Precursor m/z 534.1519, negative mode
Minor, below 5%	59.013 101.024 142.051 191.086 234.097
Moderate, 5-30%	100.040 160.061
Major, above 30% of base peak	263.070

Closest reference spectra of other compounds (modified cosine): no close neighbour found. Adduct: [M+Cl]-. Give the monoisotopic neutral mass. 499.1842. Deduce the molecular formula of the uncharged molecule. C26H29NO9. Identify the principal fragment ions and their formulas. 160.061 C6H10NO4-; 100.040 C4H6NO2-. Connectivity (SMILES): O(C1OC(=O)C(C(O)c2ccccc2)=C1c1ccccc1)C1OC(COC)C(O)C(O)C1NC(C)=O. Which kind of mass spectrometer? Orbitrap ID-X. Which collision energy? 20% (normalized).
